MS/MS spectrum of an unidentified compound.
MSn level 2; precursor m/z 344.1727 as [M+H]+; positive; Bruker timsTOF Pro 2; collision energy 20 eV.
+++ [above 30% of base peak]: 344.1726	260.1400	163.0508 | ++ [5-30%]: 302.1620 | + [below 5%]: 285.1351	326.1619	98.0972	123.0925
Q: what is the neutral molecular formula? C17H21N5O3
List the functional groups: amide; pyridine
Identify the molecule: N-methyl-5-[2-(5-methyl-1,2,4-oxadiazol-3-yl)azepane-1-carbonyl]pyridine-2-carboxamide
Annotated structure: CNC(=O)c1ccc(C(=O)N2CCCCCC2c2noc(C)n2)cn1
